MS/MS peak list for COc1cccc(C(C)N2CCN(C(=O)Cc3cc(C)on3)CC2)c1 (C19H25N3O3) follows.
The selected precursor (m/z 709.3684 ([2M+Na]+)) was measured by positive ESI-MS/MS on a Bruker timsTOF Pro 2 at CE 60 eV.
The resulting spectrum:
146.0213[121] 243.1478[258] 366.1788[1000]
CCS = 272.1
